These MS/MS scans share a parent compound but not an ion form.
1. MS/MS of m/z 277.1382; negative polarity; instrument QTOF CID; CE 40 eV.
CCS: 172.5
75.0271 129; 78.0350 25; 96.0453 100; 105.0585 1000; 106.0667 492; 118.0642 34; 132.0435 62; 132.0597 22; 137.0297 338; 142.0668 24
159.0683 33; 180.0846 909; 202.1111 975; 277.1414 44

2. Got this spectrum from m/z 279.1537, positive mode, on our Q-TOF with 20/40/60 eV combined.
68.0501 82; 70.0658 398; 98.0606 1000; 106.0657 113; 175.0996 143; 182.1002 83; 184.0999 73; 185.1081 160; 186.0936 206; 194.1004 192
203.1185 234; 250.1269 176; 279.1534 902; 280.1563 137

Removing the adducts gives 278.1455 from 277.1382 as [M-H]-, 278.1464 from 279.1537 as [M+H]+.
Question: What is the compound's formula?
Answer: C15H22N2OS
Question: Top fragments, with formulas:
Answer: from the [M-H]- precursor, 202.1111 C12H14N2O-, 180.0846 C10H14NS-, 137.0297 C7H7NS-, 106.0667 C7H8N-, 105.0585 C7H7N-
Question: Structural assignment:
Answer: CC(C)SCc1cccc(NC(=O)C2CCNC2)c1
